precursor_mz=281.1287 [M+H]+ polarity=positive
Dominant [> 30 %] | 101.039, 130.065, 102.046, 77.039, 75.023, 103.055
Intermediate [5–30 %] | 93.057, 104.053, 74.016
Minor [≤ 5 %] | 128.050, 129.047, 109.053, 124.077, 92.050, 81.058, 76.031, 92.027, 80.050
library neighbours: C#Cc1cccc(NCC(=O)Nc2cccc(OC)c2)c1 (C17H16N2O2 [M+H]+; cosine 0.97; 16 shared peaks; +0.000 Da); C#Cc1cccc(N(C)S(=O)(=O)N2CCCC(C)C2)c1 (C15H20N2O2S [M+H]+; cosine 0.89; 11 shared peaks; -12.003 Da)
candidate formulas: C8H18FN6O2P (+0.5 ppm), C17H16N2O2 (+0.9 ppm), C7H17FN8OS (-5.7 ppm), C16H21ClO2 (-5.7 ppm), C9H21ClN6S (-8.1 ppm); 25 CHNOPSFCl formulas within 10 ppm
formula: C17H16N2O2
fragments: 130.065 C9H8N+, 102.046 C8H6+, 101.039 C8H5+, 77.039 C6H5+, 75.023 C6H3+
smiles: C#Cc1cccc(NCC(=O)Nc2ccc(OC)cc2)c1
name: 2-[(3-ethynylphenyl)amino]-N-(4-methoxyphenyl)acetamide
instrument: Bruker timsTOF Pro 2
collision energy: 60 eV
ccs: 172.2
